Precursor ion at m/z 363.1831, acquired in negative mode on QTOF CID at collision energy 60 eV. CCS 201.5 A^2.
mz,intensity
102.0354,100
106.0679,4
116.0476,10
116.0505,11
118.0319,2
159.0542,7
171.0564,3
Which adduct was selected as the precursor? [M-H]-
Q: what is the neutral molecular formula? C21H24N4O2
The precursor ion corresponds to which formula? C21H23N4O2-
Which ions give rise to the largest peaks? 116.0505 C8H6N-, 106.0679 C7H8N-, 102.0354 C7H4N-
Proposed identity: N-{2-[ethyl(2-methylphenyl)amino]ethyl}-4-(5-methyl-1,3,4-oxadiazol-2-yl)benzamide
Please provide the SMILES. CCN(CCNC(=O)c1ccc(-c2nnc(C)o2)cc1)c1ccccc1C
